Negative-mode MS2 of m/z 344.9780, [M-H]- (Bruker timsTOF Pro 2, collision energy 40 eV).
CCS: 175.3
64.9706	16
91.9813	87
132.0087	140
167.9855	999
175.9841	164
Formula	C12H11ClN2O4S2
Fragments	175.9841 C5H6NO2S2-, 167.9855 C7H3ClNO2-, 132.0087 C7H2NO2-, 91.9813 CH2NO2S-
Smiles	CNS(=O)(=O)c1csc(C(=O)Nc2ccc(Cl)cc2O)c1
